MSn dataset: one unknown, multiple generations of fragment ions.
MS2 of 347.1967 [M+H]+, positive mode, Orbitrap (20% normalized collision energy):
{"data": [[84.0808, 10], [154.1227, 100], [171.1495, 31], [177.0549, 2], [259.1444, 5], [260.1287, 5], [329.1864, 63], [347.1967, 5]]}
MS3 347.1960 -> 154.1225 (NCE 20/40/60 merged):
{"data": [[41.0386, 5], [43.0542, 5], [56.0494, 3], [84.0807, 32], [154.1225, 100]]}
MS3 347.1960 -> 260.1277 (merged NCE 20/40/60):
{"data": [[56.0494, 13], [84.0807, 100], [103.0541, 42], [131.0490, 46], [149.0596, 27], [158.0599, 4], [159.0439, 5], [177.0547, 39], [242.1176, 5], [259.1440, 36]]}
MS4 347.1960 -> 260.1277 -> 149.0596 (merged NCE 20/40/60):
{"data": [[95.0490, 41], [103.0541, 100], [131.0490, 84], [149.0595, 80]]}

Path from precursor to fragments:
C19H27N2O4+ -(C10H11NO3)-> C9H16NO+
C19H27N2O4+ -(C4H9NO)-> C15H18NO3+ -(C6H9NO)-> C9H9O2+
FORMULA	C19H26N2O4
SMILES	CC(C)C(=O)NC1CCCN(C(=O)CCc2ccccc2C(=O)O)C1
NAME	2-{3-[3-(2-methylpropanamido)piperidin-1-yl]-3-oxopropyl}benzoic acid
